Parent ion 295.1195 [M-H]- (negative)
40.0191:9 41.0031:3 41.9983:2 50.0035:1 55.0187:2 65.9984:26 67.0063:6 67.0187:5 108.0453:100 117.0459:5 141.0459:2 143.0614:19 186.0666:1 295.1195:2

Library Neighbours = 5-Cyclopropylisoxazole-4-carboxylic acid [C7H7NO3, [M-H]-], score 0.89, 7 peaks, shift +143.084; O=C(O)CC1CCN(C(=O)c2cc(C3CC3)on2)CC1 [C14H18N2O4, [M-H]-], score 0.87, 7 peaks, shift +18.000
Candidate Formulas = C8H17F5N4O2 (-1.3 ppm), C16H16N4O2 (-1.9 ppm), C11H16F4N4O (+2.5 ppm); 16 CHNOPSFCl formulas within 5 ppm
Formula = C16H16N4O2
Fragments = 143.0614 C9H7N2-; 108.0453 C6H6NO-; 65.9984 C3NO-
Smiles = CC(NC(=O)c1cc(C2CC2)on1)c1nc2ccccc2[nH]1
Instrument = Orbitrap ID-X, MSn scans merged into one pseudo-MS2
Collision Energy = NCE 15/20/40/60 merged
